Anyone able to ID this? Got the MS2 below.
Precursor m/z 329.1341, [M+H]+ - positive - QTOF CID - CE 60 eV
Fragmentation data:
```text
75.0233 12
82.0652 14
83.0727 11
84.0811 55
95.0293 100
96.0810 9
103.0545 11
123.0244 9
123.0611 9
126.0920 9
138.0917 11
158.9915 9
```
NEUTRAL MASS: 328.1257
DIAGNOSTIC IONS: 84.0811 = tetrahydropyridinium (piperidine type)
FORMULA: C15H21FN2O3S
GROUPS: amide; secondary amine; benzene ring; piperidine; aryl fluoride
SMILES: CNC1CCCN(C(=O)C(C)S(=O)(=O)c2ccc(F)cc2)C1
